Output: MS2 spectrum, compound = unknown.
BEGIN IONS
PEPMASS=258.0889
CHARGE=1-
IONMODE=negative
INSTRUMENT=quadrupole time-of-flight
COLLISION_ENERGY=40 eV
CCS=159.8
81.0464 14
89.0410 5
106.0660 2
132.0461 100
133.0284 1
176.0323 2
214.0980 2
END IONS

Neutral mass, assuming [M-H]-: 258.0889 + 1.0073 = 259.0962 Da.
Accurate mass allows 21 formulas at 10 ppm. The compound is C13H13N3O3 (+1.9 ppm, 9 rings plus double bonds).
Observed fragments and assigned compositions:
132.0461 C8H6NO-, loss of C5H6N2O2
89.0410 C7H5-, loss of C6H7N3O3
81.0464 C4H5N2-, loss of C9H7NO3
Fragments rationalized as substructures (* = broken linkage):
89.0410 *c1ccc(*)c(C)c1
81.0464 *c1ccnn1C
Formula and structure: C13H13N3O3; Cc1cc(NC(=O)c2ccnn2C)ccc1C(=O)O
